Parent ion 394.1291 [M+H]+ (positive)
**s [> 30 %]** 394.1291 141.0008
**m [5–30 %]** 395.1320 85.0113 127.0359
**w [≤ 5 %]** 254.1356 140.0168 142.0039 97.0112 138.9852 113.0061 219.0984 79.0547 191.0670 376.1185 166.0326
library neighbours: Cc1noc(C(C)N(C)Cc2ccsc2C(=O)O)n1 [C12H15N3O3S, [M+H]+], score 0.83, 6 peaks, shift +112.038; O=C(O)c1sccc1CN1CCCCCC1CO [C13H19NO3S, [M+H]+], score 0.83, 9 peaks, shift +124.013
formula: C20H21F2NO3S
fragments: 254.1356 C14H18F2NO+, 141.0008 C6H5O2S+, 140.0168 C6H6NOS+, 127.0359 C7H5F2+, 97.0112 C5H5S+
smiles: O=C(O)c1sccc1CN1C2CCC1CC(O)(Cc1ccc(F)cc1F)C2
instrument: Bruker timsTOF Pro 2
collision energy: 20/40/60 eV combined
ccs: 185.2
